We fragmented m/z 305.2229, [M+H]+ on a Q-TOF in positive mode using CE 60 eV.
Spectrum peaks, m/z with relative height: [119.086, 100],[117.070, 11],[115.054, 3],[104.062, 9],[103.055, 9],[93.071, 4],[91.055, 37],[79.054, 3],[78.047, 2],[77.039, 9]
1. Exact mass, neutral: 304.2151
2. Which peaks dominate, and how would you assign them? 119.086 C9H11+; 117.070 C9H9+; 91.055 C7H7+
3. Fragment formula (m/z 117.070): C9H9+
4. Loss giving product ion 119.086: C9H18N2O2
5. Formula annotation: C18H28N2O2
6. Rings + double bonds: 6
7. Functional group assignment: carboxylic acid, tertiary amine, benzene ring, piperidine
8. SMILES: C(C)N(CC(=O)O)C1CCN(Cc2c(C)cccc2C)CC1
9. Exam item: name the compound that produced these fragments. 2-({1-[(2,6-dimethylphenyl)methyl]piperidin-4-yl}(ethyl)amino)acetic acid
